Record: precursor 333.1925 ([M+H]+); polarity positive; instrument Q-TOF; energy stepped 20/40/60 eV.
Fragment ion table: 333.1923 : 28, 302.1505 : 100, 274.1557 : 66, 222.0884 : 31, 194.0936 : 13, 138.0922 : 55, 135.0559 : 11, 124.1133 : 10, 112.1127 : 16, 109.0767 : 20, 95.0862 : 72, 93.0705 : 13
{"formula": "C17H24N4O3", "fragments": "302.1505 C16H20N3O3+, 274.1557 C15H20N3O2+, 222.0884 C10H12N3O3+, 138.0922 C8H12NO+, 95.0862 C7H11+", "smiles": "CN1C(=O)COC(C(=O)N2CCC3(CCC3)C2)C1c1cnn(C)c1"}
